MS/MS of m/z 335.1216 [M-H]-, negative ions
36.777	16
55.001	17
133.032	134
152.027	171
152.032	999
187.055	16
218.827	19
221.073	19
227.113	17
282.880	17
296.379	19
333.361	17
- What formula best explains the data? C17H18F2N2O3
- Main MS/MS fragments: 152.032 C8H4F2N-
- Double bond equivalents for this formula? 9
- Molecular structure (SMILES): C1CC2(CCO1)C(O)CC2NC(=O)c1cc2c(F)c(F)ccc2[nH]1
- Instrument: Bruker timsTOF Pro 2
- Collision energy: 60 eV
- CCS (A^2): 197.3
